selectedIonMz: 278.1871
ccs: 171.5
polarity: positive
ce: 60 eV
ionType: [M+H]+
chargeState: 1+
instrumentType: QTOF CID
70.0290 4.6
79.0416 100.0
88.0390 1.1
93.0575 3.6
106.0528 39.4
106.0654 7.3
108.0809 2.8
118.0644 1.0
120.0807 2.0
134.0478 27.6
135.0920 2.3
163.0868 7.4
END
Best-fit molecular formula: C15H23N3O2
Q: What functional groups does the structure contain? urea, pyridine, morpholine
Annotated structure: CCC(NC(=O)N1CCOCC1CC)c1ccncc1
Compound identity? 3-ethyl-N-[1-(pyridin-4-yl)propyl]morpholine-4-carboxamide
